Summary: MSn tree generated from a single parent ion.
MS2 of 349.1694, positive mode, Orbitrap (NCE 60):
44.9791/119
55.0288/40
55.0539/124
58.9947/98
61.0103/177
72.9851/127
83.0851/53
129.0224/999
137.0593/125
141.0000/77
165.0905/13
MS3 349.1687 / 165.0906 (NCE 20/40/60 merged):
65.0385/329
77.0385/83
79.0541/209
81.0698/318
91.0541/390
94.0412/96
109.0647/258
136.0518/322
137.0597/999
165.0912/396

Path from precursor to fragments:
C17H25N4O2S+, minus C7H12N4S gives C10H13O2+
{"adduct": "[M+H]+", "formula": "C17H24N4O2S", "smiles": "c1(OCC)ccc(OCCSc2nnnn2C2CCCCC2)cc1"}
